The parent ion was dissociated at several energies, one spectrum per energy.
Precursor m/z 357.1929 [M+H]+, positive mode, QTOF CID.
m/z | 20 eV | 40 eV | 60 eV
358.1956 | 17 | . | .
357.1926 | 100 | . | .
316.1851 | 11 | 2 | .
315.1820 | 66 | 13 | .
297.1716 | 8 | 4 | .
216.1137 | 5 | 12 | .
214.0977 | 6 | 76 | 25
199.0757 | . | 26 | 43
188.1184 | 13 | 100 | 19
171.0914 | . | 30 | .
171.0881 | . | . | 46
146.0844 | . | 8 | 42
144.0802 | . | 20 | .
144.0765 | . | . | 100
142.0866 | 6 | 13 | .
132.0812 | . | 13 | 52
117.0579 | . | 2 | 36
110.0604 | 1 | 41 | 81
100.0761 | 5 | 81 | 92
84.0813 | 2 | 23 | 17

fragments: 315.1820 C17H23N4O2+; 216.1137 C12H14N3O+; 214.0977 C12H12N3O+; 188.1184 C11H14N3+; 171.0914 C11H11N2+; 142.0866 C7H12NO2+; 117.0579 C8H7N+; 110.0604 C6H8NO+
formula: C19H24N4O3
smiles: O=C(C)N1CCCC(O)(C(=O)Nc2cnn(-c3ccc(C)cc3C)c2)C1
